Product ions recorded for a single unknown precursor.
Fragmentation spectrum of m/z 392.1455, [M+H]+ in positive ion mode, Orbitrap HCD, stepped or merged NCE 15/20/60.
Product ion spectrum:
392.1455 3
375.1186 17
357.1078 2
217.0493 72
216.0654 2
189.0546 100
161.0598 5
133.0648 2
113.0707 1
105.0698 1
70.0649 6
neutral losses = H3N (ammonia) to 375.1186
formula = C18H21N3O7
rdbe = 10
groups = carboxylic acid; amide; phenol; urea; benzene ring
smiles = Cc1c(CC(=O)NC(CCCNC(N)=O)C(=O)O)c(=O)oc2cc(O)ccc12
name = EiM07-20341
